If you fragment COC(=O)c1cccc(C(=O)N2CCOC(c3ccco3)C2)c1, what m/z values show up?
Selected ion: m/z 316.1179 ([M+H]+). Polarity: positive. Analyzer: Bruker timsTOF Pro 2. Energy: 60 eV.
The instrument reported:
74.016 (6);
75.023 (63);
77.039 (43);
79.055 (6);
80.050 (2);
92.026 (19);
103.018 (67);
105.034 (4);
107.049 (8);
115.055 (4);
119.013 (71);
120.021 (76);
128.062 (9);
135.045 (100);
141.071 (3);
156.056 (3);
163.039 (14)
Collision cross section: 172.3
